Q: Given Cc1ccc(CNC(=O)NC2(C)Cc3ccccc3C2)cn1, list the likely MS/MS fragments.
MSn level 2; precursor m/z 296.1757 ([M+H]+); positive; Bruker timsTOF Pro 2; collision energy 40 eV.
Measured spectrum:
149.072 | 100 "C8H9N2O+"; 131.086 | 3 "C10H11+"; 123.092 | 3 "C7H11N2+"; 107.073 | 15 "C7H9N+"; 106.066 | 6 "C7H8N+"
